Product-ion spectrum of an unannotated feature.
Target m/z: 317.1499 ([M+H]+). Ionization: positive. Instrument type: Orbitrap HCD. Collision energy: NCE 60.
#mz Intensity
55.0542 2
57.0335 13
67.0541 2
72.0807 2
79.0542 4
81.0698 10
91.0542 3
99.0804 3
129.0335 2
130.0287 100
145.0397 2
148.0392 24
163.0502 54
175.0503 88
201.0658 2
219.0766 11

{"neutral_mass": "316.1423", "formula": "C17H20N2O4", "smiles": "O=c1[nH]n(CC2COC3(CCCCC3)O2)c(=O)c2ccccc12"}
